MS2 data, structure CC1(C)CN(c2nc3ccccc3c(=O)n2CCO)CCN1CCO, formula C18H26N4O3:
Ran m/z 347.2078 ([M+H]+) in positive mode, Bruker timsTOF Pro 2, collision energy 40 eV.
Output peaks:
mz,intensity,formula
88.076,7,C4H10NO+
146.024,25,
189.067,100,C10H9N2O2+
260.140,5,C14H18N3O2+
Ion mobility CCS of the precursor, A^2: 182.0
